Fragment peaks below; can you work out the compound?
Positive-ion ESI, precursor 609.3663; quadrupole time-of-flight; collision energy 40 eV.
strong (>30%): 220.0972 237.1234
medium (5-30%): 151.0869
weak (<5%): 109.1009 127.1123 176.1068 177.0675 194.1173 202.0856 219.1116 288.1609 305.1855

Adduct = [2M+H]+
Formula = C17H24N2O3
Smiles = CCC(OC1CCCC1)C(=O)Nc1cc(C(N)=O)ccc1C
Name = 3-[2-(cyclopentyloxy)butanamido]-4-methylbenzamide
